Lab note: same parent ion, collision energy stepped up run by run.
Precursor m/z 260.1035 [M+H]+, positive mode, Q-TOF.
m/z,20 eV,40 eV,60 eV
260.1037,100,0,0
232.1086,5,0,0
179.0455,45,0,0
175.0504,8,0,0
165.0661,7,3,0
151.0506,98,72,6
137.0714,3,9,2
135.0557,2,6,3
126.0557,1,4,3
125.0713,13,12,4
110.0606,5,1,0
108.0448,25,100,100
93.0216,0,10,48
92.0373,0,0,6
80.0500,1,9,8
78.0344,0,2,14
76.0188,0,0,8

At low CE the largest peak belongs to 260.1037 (C13H14N3O3+); by high CE, 108.0448 (C6H6NO+) is largest.
{"formula": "C13H13N3O3", "smiles": "COc1ccnc(NC(=O)c2cc(C3CC3)no2)c1"}
